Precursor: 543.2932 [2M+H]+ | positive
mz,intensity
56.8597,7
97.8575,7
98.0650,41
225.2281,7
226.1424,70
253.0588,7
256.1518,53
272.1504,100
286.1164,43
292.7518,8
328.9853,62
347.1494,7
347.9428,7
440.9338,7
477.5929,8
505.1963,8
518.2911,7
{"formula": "C13H21NO5", "precursor_ion": "C26H43N2O10+", "smiles": "O=C(NCC1(C(=O)O)CCOCC1)C1CCCCO1", "instrument": "Bruker timsTOF Pro 2", "collision_energy": "stepped 20/40/60 eV", "ccs": "225.0"}
